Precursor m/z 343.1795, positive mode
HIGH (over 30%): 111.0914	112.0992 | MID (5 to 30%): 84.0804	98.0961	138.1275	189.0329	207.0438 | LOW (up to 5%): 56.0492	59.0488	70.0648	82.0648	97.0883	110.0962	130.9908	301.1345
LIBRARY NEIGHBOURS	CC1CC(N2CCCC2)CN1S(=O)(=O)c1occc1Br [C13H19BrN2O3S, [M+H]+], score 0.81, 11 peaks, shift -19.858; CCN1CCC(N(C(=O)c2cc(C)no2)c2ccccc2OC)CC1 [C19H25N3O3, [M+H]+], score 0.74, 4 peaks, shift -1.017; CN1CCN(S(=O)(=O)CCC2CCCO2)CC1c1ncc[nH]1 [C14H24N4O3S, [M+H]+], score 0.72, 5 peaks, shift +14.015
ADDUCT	[M+H]+
NEUTRAL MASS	342.1726
FORMULA	C15H26N4O3S
FRAGMENTS	189.0329 C6H9N2O3S+; 138.1275 C9H16N+; 112.0992 C6H12N2+; 111.0914 C6H11N2+; 98.0961 C6H12N+; 97.0883 C6H11N+; 84.0804 C5H10N+; 59.0488 C3H7O+
GROUPS	methoxy; tertiary amine; sulfonamide; pyrrolidine; pyrazole
SMILES	COCCn1cc(S(=O)(=O)N2CC(N3CCCC3)CC2C)cn1
INSTRUMENT	Orbitrap ID-X
COLLISION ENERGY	NCE 45%
